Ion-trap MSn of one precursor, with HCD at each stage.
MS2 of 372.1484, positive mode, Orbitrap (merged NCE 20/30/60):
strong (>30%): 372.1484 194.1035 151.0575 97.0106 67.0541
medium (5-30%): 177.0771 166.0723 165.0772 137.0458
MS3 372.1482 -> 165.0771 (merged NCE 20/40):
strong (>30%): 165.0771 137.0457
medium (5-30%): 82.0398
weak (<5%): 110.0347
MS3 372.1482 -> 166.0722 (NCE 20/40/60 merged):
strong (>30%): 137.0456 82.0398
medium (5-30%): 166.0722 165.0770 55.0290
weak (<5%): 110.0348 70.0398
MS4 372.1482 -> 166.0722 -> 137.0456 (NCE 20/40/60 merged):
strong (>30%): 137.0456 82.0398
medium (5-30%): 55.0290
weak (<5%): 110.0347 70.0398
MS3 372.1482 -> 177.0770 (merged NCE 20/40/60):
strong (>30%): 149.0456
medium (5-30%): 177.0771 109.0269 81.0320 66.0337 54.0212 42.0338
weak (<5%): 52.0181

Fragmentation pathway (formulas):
C18H22N5O2S+ -(C11H13NOS)-> C7H9N4O+
C18H22N5O2S+ -(C12H14OS)-> C6H8N5O+ -(CH3N)-> C5H5N4O+
C18H22N5O2S+ -(C10H13NOS)-> C8H9N4O+
Question: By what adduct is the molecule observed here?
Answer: [M+H]+
Question: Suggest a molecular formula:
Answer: C18H21N5O2S
Question: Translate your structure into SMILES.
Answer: CCOc1nccn2c(CNC(=O)C3(c4cccs4)CCCC3)nnc12
